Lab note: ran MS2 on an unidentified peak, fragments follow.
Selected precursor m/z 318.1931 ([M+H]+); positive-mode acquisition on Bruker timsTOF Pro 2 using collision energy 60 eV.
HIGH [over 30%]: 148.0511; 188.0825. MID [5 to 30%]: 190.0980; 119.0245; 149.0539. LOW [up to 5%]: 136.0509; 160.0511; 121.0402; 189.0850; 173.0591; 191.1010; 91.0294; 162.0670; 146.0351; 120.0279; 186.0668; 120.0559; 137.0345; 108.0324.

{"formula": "C16H23N5O2", "smiles": "NC(=O)C1CCN(C(=O)Nc2ccc(N3CCCC3)nc2)CC1", "name": "N1-[6-(pyrrolidin-1-yl)pyridin-3-yl]piperidine-1,4-dicarboxamide"}
